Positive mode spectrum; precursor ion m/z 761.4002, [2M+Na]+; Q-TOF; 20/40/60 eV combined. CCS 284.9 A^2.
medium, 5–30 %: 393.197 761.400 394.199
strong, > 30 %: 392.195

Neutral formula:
C21H27N3O3
Identify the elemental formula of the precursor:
C42H54N6NaO6+
Sum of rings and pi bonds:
10
